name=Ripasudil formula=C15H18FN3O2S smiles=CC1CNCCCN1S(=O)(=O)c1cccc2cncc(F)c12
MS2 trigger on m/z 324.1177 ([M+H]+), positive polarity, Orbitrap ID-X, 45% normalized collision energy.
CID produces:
big peaks (> 30 %): 58.065 [C3H8N+] / 72.081 [C4H10N+] / 99.091 [C5H11N2+] / 210.002 [C9H5FNO2S+]
mid-size peaks (5–30 %): 44.049 [C2H6N+] / 56.049 [C3H6N+] / 70.065 [C4H8N+] / 71.073 [C4H9N+] / 84.081 [C5H10N+] / 98.096 [C6H12N+] / 113.107 [C6H13N2+] / 162.035 / 164.050 / 174.046 / 239.028 [C10H8FN2O2S+]
small peaks (≤ 5 %): 253.044 [C11H10FN2O2S+]
